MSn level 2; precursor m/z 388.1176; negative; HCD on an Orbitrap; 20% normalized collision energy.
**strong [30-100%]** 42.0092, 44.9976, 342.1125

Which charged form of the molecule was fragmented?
[M+HCOO]-
Suggest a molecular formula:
C17H18ClN5O
Best-matching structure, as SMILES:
CCn1nnnc1NCc1cc(Cl)ccc1OCc1ccccc1
Any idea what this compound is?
N-[2-(benzyloxy)-5-chlorobenzyl]-N-(1-ethyl-1H-tetraazol-5-yl)amine
